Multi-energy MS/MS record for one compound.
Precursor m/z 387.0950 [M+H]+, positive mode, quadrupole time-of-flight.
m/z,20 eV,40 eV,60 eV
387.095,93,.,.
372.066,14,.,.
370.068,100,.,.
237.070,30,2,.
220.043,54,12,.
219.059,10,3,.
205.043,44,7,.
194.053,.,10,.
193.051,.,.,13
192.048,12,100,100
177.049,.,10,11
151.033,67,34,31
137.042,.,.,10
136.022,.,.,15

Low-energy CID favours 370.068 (C18H16N3O2S2+), whereas high-energy CID favours 192.048 (C10H10NOS+).
Question: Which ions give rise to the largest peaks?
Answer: 370.068 C18H16N3O2S2+; 237.070 C11H13N2O2S+; 220.043 C11H10NO2S+; 219.059 C11H11N2OS+; 205.043 C10H9N2OS+; 192.048 C10H10NOS+; 177.049 C9H9N2S+; 151.033 C7H7N2S+
Question: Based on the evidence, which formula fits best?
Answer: C18H18N4O2S2
Question: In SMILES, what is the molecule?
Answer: CC(Sc1nc2ccccc2[nH]1)C(=O)Nc1sc2c(c1C(N)=O)CCC2
Question: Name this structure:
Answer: 2-[2-(1H-1,3-benzodiazol-2-ylsulfanyl)propanamido]-4H,5H,6H-cyclopenta[b]thiophene-3-carboxamide
